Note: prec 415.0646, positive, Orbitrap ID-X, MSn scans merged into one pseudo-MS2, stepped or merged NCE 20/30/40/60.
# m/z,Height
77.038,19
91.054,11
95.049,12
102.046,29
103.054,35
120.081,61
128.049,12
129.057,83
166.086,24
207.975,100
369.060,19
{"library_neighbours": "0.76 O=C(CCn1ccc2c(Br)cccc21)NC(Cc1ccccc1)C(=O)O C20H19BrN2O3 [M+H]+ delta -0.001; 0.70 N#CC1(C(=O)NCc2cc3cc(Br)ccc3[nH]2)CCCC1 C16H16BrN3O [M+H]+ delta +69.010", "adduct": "[M+H]+", "neutral_mass": "414.0579", "formula": "C20H19BrN2O3", "fragments": "369.060 C19H18BrN2O+; 207.975 C9H7BrN+; 166.086 C9H12NO2+; 129.057 C9H7N+; 120.081 C8H10N+; 103.054 C8H7+; 102.046 C8H6+; 77.038 C6H5+", "diagnostic_ions": "120.081 = phenylalanine immonium; 91.054 = benzyl/tropylium; 77.038 = phenyl", "smiles": "O=C(CCn1ccc2cc(Br)ccc21)NC(Cc1ccccc1)C(=O)O"}
